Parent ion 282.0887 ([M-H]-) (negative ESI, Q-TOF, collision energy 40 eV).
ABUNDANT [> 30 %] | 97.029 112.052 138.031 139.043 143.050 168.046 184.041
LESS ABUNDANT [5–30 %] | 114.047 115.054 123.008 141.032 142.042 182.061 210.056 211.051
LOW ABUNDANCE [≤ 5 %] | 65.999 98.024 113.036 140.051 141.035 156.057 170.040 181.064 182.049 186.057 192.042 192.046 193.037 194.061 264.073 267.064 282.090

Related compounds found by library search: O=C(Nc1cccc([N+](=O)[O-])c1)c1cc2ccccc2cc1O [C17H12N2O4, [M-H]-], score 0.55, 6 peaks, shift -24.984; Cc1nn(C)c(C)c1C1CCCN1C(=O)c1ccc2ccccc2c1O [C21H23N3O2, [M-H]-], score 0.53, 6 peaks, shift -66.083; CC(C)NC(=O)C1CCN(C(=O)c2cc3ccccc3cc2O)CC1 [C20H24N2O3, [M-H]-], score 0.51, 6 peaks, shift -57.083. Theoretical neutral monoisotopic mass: 283.0957. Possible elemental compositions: C15H13N3O3 (+1.0 ppm), C7H14F5N3O3 (+1.6 ppm), C15H16ClF2N (+7.2 ppm), C10H19FNO5P (-8.9 ppm); 30 CHNOPSFCl formulas within 10 ppm. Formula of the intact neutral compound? C15H13N3O3. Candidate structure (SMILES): c1c(O)c(-c2nc(CC(=O)NC)no2)cc2ccccc12. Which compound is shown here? 2-[5-(3-hydroxynaphthalen-2-yl)-1,2,4-oxadiazol-3-yl]-N-methylacetamide.
